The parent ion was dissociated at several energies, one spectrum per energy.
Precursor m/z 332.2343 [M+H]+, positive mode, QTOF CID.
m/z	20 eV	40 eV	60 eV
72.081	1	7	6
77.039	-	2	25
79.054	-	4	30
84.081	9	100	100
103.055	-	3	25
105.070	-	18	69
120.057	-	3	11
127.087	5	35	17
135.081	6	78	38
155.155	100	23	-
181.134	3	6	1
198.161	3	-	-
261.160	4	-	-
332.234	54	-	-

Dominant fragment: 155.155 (C9H19N2+) at low energy, 84.081 (C5H10N+) at high energy.
Product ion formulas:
155.155 C9H19N2+, 135.081 C9H11O+, 127.087 C6H11N2O+, 120.057 C6H6N3+, 105.070 C8H9+, 103.055 C8H7+, 84.081 C5H10N+, 79.054 C6H7+
What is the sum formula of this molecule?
C19H29N3O2
Structure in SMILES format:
COc1ccccc1C(C)NC(=O)N1CCCC1CN1CCCC1
